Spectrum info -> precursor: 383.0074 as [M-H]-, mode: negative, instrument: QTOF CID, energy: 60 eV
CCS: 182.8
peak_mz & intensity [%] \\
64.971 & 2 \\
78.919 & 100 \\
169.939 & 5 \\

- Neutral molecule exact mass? 384.0143
- What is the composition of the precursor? C15H16BrN2O3S-
- Key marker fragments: 78.919 = bromide
- Composition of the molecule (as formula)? C15H17BrN2O3S
- SMILES: CCCOc1cc(S(=O)(=O)NCc2cccnc2)ccc1Br
